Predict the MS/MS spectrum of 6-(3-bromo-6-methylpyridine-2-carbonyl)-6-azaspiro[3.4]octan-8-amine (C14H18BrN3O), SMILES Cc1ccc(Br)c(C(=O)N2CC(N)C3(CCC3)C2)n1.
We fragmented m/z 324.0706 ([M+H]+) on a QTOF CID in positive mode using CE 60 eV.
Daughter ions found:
S (over 30%) | 90.034 [C6H4N+]; 91.042 [C6H5N+]; 142.950; 169.961 [C6H5BrN+]
M (5 to 30%) | 77.039 [C6H5+]; 81.070 [C6H9+]
W (up to 5%) | 79.054 [C6H7+]; 80.050 [C5H6N+]; 93.071 [C7H9+]; 116.934; 187.971
CCS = 164.4
